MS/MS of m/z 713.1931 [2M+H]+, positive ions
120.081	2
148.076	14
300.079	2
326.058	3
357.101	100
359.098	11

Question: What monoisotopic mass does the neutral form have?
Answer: 356.0928
Question: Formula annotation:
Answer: C19H17ClN2O3
Question: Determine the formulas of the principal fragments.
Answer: 357.101 C19H18ClN2O3+; 326.058 C18H13ClNO3+; 148.076 C9H10NO+
Question: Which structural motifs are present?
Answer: amide; benzene ring; furan; aryl chloride
Question: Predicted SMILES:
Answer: CNC(=O)c1ccc(CN(C)C(=O)c2cc3cc(Cl)ccc3o2)cc1
Question: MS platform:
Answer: Bruker timsTOF Pro 2
Question: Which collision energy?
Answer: 40 eV
Question: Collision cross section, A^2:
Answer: 253.5
